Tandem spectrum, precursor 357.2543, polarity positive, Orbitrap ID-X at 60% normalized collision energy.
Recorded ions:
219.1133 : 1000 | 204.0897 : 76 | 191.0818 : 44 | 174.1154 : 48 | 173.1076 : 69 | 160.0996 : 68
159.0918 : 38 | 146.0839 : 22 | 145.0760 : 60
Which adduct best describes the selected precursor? [M]+. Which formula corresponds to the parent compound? C22H33N2O2+. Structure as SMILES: CCc1n(CC(=O)OC2CC(C)CCC2C(C)C)c2ccccc2[n+]1C.
